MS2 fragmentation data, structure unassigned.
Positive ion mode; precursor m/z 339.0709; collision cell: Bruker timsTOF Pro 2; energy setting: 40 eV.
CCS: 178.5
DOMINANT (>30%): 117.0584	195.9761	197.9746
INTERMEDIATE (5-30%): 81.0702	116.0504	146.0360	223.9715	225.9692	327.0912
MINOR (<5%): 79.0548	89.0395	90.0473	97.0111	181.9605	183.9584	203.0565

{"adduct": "[M+H]+", "formula": "C15H19BrN2O2", "smiles": "C1(C(=O)NCC(C)(O)C2CC2)(c2cncc(Br)c2)CC1", "name": "1-(5-bromopyridin-3-yl)-N-(2-cyclopropyl-2-hydroxypropyl)cyclopropane-1-carboxamide"}
